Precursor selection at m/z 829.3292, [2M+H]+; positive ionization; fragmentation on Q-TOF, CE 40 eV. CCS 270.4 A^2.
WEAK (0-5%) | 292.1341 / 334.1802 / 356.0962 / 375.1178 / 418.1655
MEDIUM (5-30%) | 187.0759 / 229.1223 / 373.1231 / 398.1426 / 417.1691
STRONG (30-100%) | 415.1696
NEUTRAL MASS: 414.1613
FORMULA: C22H26N2O4S
FRAGMENTS: 398.1426 C22H24NO4S+; 229.1223 C15H17O2+; 187.0759 C12H11O2+
SMILES: CC(C)c1ccc2c(c1)C1(CCO2)CC1C(=O)NCc1ccc(S(N)(=O)=O)cc1
